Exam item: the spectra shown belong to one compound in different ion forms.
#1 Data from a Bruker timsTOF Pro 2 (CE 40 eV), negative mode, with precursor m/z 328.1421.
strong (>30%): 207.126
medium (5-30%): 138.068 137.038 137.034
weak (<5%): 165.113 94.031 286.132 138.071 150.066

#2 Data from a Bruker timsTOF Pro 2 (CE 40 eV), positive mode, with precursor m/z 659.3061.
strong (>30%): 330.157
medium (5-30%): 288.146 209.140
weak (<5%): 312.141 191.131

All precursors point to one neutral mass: 329.1494 from 328.1421 as [M-H]-, 329.1494 from 659.3061 as [2M+H]+.
FORMULA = C16H19N5O3
FRAGMENTS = from the [M-H]- precursor, 207.126 C10H15N4O-, 165.113 C8H13N4-, 138.068 C6H8N3O-, 137.034 C6H5N2O2-, 94.031 C5H4NO-
SMILES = C1CC(c2n[nH]cc2NC(C)=O)CN(C(=O)c2cccnc2O)C1
NAME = N-{3-[1-(2-hydroxypyridine-3-carbonyl)piperidin-3-yl]-1H-pyrazol-4-yl}acetamide
